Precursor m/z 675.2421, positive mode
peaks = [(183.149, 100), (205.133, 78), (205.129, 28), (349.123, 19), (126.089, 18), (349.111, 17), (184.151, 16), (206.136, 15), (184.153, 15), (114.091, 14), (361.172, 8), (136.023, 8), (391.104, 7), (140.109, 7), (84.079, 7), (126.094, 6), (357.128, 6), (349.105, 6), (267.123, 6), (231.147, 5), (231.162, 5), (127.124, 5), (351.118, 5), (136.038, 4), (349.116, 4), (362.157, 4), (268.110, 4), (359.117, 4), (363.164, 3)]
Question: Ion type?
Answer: [2M+Na]+
Question: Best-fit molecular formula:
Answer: C18H18N2O4
Question: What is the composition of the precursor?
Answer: C36H36N4NaO8+
Question: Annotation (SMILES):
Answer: O(C)C(=O)C1c2ccccc2CCN1C(=O)c1ccn(C)c(=O)c1
Question: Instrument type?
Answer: Bruker timsTOF Pro 2
Question: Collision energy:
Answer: 60 eV
Question: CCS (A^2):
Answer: 253.7
